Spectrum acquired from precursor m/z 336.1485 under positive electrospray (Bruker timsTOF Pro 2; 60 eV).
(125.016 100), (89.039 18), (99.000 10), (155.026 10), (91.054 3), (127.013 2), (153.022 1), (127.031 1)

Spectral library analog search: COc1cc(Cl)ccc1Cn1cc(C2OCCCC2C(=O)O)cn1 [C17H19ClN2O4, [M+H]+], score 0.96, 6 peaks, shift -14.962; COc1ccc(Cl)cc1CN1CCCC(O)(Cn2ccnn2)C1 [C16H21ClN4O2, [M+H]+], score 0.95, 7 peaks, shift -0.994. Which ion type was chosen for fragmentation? [M+H]+. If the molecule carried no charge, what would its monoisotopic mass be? 335.1401. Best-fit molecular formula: C17H22ClN3O2. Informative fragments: 125.016 = chlorobenzyl, 91.054 = benzyl/tropylium. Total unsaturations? 8. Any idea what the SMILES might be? COc1cc(Cl)ccc1CN1CCCC1c1noc(C(C)C)n1.
